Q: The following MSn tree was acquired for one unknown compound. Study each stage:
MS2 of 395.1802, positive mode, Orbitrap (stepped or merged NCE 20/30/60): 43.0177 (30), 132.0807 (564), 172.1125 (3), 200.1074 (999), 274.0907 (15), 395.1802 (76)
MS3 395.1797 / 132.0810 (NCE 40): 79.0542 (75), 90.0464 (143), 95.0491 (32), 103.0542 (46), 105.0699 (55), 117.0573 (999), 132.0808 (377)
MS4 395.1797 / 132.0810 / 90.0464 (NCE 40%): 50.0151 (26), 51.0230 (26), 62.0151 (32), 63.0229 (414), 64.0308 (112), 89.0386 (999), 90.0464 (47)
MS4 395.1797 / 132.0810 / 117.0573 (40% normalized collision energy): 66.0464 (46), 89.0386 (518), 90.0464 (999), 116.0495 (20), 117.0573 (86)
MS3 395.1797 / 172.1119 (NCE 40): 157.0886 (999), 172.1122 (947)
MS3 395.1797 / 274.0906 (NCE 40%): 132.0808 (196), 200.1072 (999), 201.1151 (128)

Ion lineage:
C23H27N2O2S+, minus C14H17NO2S gives C9H10N+, minus C2H4N gives C7H6+
C23H27N2O2S+, minus C14H17NO2S gives C9H10N+, minus CH3 gives C8H7N+
C23H27N2O2S+, minus C11H13NO2S gives C12H14N+
C23H27N2O2S+, minus C8H11N gives C15H16NO2S+
ADDUCT	[M+H]+
FORMULA	C23H26N2O2S
SMILES	CCc1ccc(-c2nc(CSCC(=O)NCCc3ccccc3)c(C)o2)cc1
NAME	iCRT3
